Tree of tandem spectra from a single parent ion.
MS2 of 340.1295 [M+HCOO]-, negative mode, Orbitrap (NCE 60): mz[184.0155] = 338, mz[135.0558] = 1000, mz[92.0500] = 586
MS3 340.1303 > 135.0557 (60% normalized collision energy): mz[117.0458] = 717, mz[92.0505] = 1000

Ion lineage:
C18H18N3O4- -(C11H11NO3)-> C7H7N2O-
Question: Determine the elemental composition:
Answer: C17H17N3O2
Question: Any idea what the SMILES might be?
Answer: NC(=O)c1ccc(NC(=O)N2CCc3ccccc3C2)cc1
